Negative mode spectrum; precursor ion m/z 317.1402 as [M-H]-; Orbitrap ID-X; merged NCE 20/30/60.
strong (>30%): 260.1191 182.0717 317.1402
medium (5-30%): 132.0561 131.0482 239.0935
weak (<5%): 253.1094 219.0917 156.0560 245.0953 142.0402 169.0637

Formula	C19H18N4O
Smiles	CNC(=O)C1=C(C)Nc2nc3ccccc3n2C1c1ccccc1
